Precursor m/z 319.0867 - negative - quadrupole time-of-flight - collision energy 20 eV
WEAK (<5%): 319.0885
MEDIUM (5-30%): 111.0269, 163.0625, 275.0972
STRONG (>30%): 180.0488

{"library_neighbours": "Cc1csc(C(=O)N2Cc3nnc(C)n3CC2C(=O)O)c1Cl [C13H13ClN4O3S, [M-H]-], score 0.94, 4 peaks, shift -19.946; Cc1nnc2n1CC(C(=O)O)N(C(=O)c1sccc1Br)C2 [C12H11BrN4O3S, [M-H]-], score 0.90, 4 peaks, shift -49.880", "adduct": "[M-H]-", "candidate_formulas": "C13H18ClFN2O4 (+0.2 ppm), C14H16N4O3S (-1.0 ppm), C9H23Cl2N4O2P (+1.3 ppm), C10H17F4N2O3P (+8.4 ppm); 72 CHNOPSFCl formulas within 10 ppm", "formula": "C14H16N4O3S", "fragments": "275.0972 C13H15N4OS-, 180.0488 C9H10NOS-, 163.0625 C7H7N4O-, 111.0269 C6H7S-", "name": "7-(4,5-dimethylthiophene-2-carbonyl)-3-methyl-5H,6H,7H,8H-[1,2,4]triazolo[4,3-a]pyrazine-6-carboxylic acid", "smiles": "Cc1cc(C(=O)N2Cc3nnc(C)n3CC2C(=O)O)sc1C"}
